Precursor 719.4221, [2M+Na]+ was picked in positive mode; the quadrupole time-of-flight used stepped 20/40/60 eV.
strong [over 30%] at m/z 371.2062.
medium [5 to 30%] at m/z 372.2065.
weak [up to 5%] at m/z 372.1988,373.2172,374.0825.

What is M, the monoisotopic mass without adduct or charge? 348.2161. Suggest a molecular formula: C18H28N4O3.
